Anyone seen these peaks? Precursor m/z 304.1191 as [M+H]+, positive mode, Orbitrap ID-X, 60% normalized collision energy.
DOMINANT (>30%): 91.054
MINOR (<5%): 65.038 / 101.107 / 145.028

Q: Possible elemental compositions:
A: C17H13N5O (-0.6 ppm), C9H15ClFN9 (-1.6 ppm), C12H13F4N5 (+3.7 ppm); 19 CHNOPSFCl formulas within 5 ppm
Q: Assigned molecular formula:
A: C17H13N5O
Q: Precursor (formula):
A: C17H14N5O+
Q: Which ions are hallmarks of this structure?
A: 91.054 = benzyl/tropylium
Q: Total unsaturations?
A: 14
Q: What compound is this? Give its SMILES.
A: O=c1c2nnn(Cc3ccccc3)c2ncn1-c1ccccc1
